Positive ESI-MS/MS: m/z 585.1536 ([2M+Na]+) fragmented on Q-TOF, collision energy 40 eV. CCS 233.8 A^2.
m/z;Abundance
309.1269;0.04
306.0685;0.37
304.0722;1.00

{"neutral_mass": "281.0819", "formula": "C14H16ClNO3"}
